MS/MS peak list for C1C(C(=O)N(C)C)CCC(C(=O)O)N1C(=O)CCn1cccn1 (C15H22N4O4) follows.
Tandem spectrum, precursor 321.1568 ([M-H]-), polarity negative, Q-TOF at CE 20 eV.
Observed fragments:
253.1199	100	C12H17N2O4-
199.1091	81	C9H15N2O3-
321.1570	34	C15H21N4O4-
209.1292	13	C11H17N2O2-
110.0603	3	C6H8NO-
CCS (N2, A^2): 179.6
